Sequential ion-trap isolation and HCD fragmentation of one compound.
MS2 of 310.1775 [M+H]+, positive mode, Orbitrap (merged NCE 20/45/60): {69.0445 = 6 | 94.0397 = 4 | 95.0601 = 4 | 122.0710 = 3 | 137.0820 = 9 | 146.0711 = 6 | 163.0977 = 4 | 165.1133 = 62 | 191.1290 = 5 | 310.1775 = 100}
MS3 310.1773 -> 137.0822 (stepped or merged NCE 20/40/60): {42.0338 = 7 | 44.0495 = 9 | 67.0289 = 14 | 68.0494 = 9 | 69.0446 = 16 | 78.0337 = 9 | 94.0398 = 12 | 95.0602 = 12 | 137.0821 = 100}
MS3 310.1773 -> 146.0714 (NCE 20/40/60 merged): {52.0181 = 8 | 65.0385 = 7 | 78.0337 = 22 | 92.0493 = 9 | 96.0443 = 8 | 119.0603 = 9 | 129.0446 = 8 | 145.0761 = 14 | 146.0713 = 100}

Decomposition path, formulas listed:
C16H20N7+ -(C10H11N3)-> C6H9N4+
C16H20N7+ -(C8H12N4)-> C8H8N3+
Q: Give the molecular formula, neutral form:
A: C16H19N7
Q: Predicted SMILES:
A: CCNc1ccnc(N2CCN(c3cccnc3C#N)CC2)n1
